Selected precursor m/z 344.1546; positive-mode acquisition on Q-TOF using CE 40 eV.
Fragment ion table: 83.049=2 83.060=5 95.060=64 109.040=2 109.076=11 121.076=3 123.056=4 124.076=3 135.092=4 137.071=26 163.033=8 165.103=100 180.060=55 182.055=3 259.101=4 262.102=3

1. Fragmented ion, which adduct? [M+H]+
2. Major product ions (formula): 180.060 C8H10N3S+, 165.103 C9H13N2O+, 95.060 C5H7N2+
3. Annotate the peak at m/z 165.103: C9H13N2O+
4. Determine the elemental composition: C17H21N5OS
5. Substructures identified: thiophene; pyrazole; pyrimidine
6. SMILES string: CCc1nc(NC2CCCOC2c2cnn(C)c2)c2ccsc2n1
